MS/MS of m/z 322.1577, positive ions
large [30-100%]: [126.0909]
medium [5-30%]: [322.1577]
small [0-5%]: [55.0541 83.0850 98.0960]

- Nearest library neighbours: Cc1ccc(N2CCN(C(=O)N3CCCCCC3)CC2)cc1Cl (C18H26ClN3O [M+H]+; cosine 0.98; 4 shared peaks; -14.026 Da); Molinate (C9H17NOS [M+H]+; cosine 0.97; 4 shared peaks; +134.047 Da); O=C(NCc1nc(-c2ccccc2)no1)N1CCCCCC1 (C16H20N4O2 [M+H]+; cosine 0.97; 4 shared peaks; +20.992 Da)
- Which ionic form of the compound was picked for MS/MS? [M+H]+
- Formula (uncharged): C16H23N3O2S
- Structure, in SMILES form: O=C(c1cccs1)N1CCN(C(=O)N2CCCCCC2)CC1
- Which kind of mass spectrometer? Orbitrap ID-X
- Collision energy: NCE 20%
